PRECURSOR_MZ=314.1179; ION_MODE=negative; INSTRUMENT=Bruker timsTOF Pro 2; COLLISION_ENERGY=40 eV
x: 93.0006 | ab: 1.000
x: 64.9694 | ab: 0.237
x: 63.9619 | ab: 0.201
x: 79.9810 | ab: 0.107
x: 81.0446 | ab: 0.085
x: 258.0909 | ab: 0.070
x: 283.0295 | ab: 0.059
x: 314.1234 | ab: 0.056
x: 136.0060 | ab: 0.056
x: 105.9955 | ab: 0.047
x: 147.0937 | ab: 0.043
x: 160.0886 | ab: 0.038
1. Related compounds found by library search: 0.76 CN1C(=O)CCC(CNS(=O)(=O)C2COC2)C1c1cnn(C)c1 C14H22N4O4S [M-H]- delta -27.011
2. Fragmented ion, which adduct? [M-H]-
3. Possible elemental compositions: C13H21N3O4S (-0.3 ppm), C11H26NO5PS (-5.6 ppm), C10H20ClF2N5O2 (-6.9 ppm), C9H17N9O2S (+8.2 ppm), C15H19F2NO4 (-9.6 ppm); 46 CHNOPSFCl formulas within 10 ppm
4. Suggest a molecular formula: C13H21N3O4S
5. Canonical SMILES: Cn1nccc1C1OCCCC1CNS(=O)(=O)C1COC1
